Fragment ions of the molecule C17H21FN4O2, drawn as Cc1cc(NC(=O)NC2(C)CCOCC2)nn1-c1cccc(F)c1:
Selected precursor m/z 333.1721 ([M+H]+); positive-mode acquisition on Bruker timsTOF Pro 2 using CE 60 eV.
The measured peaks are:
peak_mz    Abundance  assignment
69.0082    157
95.0292    214        C6H4F+
122.0406   202
128.0500   156
135.0484   858
148.0563   1000
150.0663   329        C7H8N3O+
151.0671   290
155.0606   150        C10H7N2+
160.0440   174        C9H5FN2+
163.0671   193        C9H8FN2+
175.0652   367        C10H8FN2+
190.0783   142        C10H9FN3+
192.0937   146        C10H11FN3+
218.0730   733        C11H9FN3O+
